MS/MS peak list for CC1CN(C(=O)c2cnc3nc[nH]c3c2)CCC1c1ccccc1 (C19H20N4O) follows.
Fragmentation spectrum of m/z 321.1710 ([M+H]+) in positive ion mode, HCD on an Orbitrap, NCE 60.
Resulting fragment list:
82.0648 : 0.05; 91.0539 : 0.13; 93.0444 : 0.05; 117.0696 : 0.02; 119.0476 : 0.03; 120.0554 : 0.40; 121.0394 : 0.06; 129.0698 : 0.02; 136.0504 : 0.14; 146.0347 : 0.19; 148.0504 : 1.00; 174.1278 : 0.02; 175.0615 : 0.11; 215.0930 : 0.06
